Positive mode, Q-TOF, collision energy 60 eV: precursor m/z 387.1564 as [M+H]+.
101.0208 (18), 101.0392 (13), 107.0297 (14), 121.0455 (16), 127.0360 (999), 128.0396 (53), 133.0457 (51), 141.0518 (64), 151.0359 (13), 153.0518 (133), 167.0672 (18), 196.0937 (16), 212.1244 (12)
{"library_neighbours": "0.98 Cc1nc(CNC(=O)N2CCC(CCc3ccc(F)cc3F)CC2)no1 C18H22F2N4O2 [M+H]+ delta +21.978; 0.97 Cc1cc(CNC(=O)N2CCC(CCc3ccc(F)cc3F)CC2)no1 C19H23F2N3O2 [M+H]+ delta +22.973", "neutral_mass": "386.1476", "candidate_formulas": "C14H23F4N4O2P (-0.9 ppm), C18H24F2N2O3S (+4.0 ppm), C10H26N8O4S2 (-7.0 ppm), C10H23ClF4N6O3 (+9.0 ppm), C18H21F3N2O4 (+9.8 ppm); 115 CHNOPSFCl formulas within 10 ppm", "formula": "C18H24F2N2O3S", "smiles": "CC1CS(=O)(=O)CC1NC(=O)N1CCC(Cc2c(F)cccc2F)CC1"}
